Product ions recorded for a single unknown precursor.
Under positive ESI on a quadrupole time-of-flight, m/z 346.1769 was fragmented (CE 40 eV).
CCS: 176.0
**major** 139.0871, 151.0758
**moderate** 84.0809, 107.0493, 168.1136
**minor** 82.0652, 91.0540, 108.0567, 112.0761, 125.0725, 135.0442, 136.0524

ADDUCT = [M+H]+
FORMULA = C18H23N3O4
SMILES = COc1ccc(CC(=O)N2CCCC(c3nc(C)no3)C2)cc1OC
